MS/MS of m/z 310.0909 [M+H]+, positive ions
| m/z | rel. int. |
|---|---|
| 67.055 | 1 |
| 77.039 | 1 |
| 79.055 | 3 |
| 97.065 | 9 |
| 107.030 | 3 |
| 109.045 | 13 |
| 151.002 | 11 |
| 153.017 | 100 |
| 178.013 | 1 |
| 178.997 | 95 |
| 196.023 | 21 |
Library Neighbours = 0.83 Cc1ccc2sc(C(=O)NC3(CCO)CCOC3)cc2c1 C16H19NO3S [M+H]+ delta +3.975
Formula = C15H16FNO3S
Fragments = 196.023 C9H7FNOS+; 178.997 C9H4FOS+; 153.017 C8H6FS+
Diagnostic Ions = 109.045 = fluorobenzyl
Groups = amide, alcohol, benzene ring, thiophene, aryl fluoride
Smiles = O=C(NC1(CO)CCOCC1)c1cc2cc(F)ccc2s1
Instrument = Bruker timsTOF Pro 2
Collision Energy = 40 eV
Ccs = 169.3
